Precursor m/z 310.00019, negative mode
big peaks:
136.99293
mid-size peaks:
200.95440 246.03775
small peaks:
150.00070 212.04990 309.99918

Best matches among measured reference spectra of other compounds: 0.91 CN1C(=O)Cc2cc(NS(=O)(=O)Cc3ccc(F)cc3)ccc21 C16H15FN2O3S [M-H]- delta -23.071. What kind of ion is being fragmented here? [M-H]-. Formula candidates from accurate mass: C16H9NO2S2 (0.0 ppm), C14H3F2N5S (-0.8 ppm), C7H15ClFNO5S2 (+3.4 ppm), C13H10FNO3S2 (-3.7 ppm); 39 CHNOPSFCl formulas within 5 ppm. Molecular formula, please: C13H10FNO3S2. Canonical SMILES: O=C1CS(=O)(=O)N(Cc2cccc(F)c2)c2ccsc21. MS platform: Orbitrap ID-X. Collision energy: 30% (normalized).
